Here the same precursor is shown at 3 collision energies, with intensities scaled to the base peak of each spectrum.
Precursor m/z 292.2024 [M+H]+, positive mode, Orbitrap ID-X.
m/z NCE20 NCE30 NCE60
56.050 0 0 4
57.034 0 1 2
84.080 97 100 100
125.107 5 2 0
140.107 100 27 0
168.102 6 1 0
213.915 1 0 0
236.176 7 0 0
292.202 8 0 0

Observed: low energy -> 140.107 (C8H14NO+) base peak; high energy -> 84.080 (C5H10N+) base peak.
Question: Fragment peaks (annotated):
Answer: 140.107 C8H14NO+, 84.080 C5H10N+
Question: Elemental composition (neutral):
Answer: C16H25N3O2
Question: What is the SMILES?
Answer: CCC(=O)N1CCCCC1c1nc(C2CCCCC2)no1
